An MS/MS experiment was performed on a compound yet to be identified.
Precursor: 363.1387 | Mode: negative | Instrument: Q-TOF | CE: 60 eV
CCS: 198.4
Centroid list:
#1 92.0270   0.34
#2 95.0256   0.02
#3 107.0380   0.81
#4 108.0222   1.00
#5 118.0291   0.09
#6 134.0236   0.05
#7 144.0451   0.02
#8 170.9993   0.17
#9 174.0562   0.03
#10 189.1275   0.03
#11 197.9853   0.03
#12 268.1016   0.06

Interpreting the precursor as [M-H]- gives M = 363.1387 + 1.0073, i.e. 364.1460 Da.
91 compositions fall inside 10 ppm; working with C18H24N2O4S (+0.8 ppm; RDBE 8).
Key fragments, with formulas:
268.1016 C13H18NO3S-, loss of C5H5NO
189.1275 C13H17O-, loss of C5H6N2O3S
170.9993 C6H5NO3S-, loss of C12H18NO
92.0270 C6H4O-, loss of C12H19N2O3S
Candidate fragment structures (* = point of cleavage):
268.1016 *NS(=O)(=O)c1ccc(OCC2CCCCC2)cc1
189.1275 *c1ccc(OCC2CCCCC2)cc1
170.9993 *NS(=O)(=O)c1ccc(O*)cc1
92.0270 *Oc1ccc(*)cc1
The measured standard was 4-(cyclohexylmethoxy)-N-(3,4-dimethyl-1,2-oxazol-5-yl)benzene-1-sulfonamide (C18H24N2O4S), SMILES Cc1noc(NS(=O)(=O)c2ccc(OCC3CCCCC3)cc2)c1C.
